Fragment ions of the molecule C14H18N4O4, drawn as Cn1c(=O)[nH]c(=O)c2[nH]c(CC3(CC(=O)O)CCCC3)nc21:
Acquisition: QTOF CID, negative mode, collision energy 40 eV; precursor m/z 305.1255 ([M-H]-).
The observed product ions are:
135.043 121
136.052 165
163.026 268 C6H3N4O2-
164.034 172
178.050 999
179.057 562 C7H7N4O2-
218.130 542
245.105 218 C12H13N4O2-
246.112 136
261.136 842 C13H17N4O2-
287.115 174 C14H15N4O3-
305.126 58 C14H17N4O4-
CCS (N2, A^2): 170.1
